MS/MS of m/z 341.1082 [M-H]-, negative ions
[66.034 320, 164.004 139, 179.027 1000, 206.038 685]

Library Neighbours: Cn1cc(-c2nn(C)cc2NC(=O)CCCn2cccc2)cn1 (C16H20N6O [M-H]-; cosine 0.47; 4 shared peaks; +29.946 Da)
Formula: C17H18N4O2S
Fragments: 66.034 C4H4N-
Smiles: N(C(=O)CCCn1cccc1)c1nc2ccc(NC(C)=O)cc2s1
Instrument: Orbitrap ID-X
Collision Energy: 60% (normalized)
